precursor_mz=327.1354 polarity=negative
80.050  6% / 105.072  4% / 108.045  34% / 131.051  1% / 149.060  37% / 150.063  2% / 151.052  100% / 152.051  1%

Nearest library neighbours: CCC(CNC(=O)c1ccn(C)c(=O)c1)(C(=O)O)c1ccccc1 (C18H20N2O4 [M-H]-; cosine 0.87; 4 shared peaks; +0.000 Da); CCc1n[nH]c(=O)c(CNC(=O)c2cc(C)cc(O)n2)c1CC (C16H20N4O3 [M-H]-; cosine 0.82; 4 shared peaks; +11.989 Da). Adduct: [M-H]-. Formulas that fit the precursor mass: C18H20N2O4 (+1.1 ppm), C14H24F3O3P (+3.5 ppm), C15H27ClF2OS (-3.8 ppm); 52 CHNOPSFCl formulas within 10 ppm. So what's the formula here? C18H20N2O4. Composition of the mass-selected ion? C18H19N2O4-. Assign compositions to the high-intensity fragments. 151.052 C7H7N2O2-; 149.060 C9H9O2-; 108.045 C6H6NO-; 105.072 C8H9-; 80.050 C5H6N-. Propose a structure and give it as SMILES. c1(CC(C(=O)O)C(C)NC(=O)c2ccn(C)c(=O)c2)ccccc1. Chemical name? 2-benzyl-3-[(1-methyl-2-oxo-1,2-dihydropyridin-4-yl)formamido]butanoic acid. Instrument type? Bruker timsTOF Pro 2. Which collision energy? 40 eV. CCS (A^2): 186.7.
